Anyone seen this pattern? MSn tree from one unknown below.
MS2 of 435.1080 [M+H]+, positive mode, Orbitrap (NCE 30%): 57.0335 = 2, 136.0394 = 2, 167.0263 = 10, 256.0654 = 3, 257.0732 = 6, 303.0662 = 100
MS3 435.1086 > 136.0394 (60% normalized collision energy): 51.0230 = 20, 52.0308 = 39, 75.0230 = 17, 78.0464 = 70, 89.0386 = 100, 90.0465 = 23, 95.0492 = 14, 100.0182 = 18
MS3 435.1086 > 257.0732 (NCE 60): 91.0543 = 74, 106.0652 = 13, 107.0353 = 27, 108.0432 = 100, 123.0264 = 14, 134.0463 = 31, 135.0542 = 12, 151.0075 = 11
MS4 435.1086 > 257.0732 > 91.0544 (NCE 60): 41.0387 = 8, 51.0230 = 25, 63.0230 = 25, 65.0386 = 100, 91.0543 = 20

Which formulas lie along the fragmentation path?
C17H19N6O6S+ -(C10H13N5O4S)-> C7H6NO2+
Formula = C17H18N6O6S
Smiles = Nc1nc(SCc2ccc([N+](=O)[O-])cc2)c2ncn(C3OC(CO)C(O)C3O)c2n1
Name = NBTGR
